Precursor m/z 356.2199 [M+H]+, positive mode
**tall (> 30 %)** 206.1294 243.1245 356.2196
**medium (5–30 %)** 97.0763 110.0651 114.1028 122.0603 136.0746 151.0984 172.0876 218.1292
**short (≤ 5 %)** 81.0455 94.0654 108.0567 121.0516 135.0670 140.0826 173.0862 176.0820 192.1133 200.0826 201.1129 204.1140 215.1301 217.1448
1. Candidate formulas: C18H25N7O (+1.6 ppm), C15H26FN7O2 (-1.6 ppm), C14H33N3O5S (-4.1 ppm), C15H35ClN3O2P (-8.2 ppm), C18H30FN3OS (+9.2 ppm); 34 CHNOPSFCl formulas within 10 ppm
2. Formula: C18H25N7O
3. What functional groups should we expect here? pyrrolidine, pyrimidine
4. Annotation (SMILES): c1cnc(N2CCC(c3cc(O)nc(N4CCCC4)n3)C2)c(NCC)n1
5. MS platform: Bruker timsTOF Pro 2
6. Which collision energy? 20/40/60 eV combined
7. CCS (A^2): 187.5
